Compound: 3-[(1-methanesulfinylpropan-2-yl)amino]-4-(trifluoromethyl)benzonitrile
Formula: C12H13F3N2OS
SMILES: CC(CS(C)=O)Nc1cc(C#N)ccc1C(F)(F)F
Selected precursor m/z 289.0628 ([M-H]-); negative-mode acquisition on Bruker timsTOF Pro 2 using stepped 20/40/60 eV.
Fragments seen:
77.007:0.33 <C2H5OS->,
141.046:0.21 <C9H5N2->,
151.030:0.09,
165.046:0.08,
170.023:0.13 <C8H3F3N->,
184.038:0.04 <C9H5F3N->,
185.033:0.36 <C8H4F3N2->,
211.049:1.00 <C10H6F3N2->,
225.063:0.14 <C11H8F3N2->,
289.063:0.48 <C12H12F3N2OS->
CCS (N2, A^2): 156.8
